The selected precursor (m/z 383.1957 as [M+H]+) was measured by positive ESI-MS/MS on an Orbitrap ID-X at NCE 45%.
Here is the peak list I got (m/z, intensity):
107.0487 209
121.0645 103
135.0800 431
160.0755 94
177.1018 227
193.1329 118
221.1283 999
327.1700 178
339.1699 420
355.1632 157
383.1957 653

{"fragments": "339.1699 C20H23N2O3+, 221.1283 C12H17N2O2+, 135.0800 C9H11O+", "formula": "C22H26N2O4", "groups": "amide; lactam; methoxy; benzene ring", "smiles": "CCOc1ccc(CC(=O)Nc2ccc(N3CCCCC3=O)c(OC)c2)cc1"}
